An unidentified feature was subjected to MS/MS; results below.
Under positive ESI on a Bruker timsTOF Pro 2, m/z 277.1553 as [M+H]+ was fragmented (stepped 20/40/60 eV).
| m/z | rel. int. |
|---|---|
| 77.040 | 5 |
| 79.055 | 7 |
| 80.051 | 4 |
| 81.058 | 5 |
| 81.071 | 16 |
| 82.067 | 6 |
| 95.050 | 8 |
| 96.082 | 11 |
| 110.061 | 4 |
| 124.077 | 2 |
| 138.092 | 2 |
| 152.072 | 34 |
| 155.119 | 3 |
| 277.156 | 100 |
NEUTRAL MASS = 276.1474
PRECURSOR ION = C15H21N2O3+
FRAGMENTS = 152.072 C8H10NO2+, 96.082 C6H10N+, 95.050 C6H7O+, 81.071 C6H9+, 79.055 C6H7+
FORMULA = C15H20N2O3
RDBE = 7
GROUPS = imide
SMILES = CC(C)(C)c1cc(CN2C(=O)CC3(CCC3)C2=O)no1
NAME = 6-[(5-tert-butyl-1,2-oxazol-3-yl)methyl]-6-azaspiro[3.4]octane-5,7-dione
